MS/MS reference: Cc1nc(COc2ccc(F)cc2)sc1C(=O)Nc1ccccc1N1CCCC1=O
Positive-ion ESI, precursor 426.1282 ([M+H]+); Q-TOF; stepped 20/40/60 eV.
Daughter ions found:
• 69.9883 — 3.2
• 111.0145 — 17.8
• 134.0483 — 11.0
• 139.0094 — 61.6
• 147.0561 — 6.8
• 159.0924 — 52.7
• 176.0952 — 22.1
• 178.0672 — 2.8
• 189.0562 — 4.2
• 201.1032 — 3.7
• 222.0391 — 11.0 (C11H9FNOS+)
• 229.0976 — 4.4
• 245.0749 — 19.6
• 250.0340 — 100.0 (C12H9FNO2S+)
• 258.0707 — 3.9
• 286.1015 — 10.5
• 314.0964 — 19.5
• 315.1035 — 10.6
• 408.1191 — 6.2 (C22H19FN3O2S+)
• 426.1289 — 33.0 (C22H21FN3O3S+)
